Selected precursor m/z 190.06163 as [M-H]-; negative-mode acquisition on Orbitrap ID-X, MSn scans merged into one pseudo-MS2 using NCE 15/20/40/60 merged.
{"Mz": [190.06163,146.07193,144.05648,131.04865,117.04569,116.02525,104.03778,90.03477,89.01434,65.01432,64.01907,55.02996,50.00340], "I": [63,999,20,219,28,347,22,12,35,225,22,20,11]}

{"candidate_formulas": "C9H9N3O2 (-3.0 ppm)", "formula": "C9H9N3O2", "fragments": "146.07193 C8H8N3-, 131.04865 C7H5N3-, 116.02525 C6H2N3-", "name": "1,6-dimethyl-1H-pyrazolo[3,4-b]pyridine-4-carboxylic acid", "smiles": "Cc1cc(C(=O)O)c2cnn(C)c2n1"}
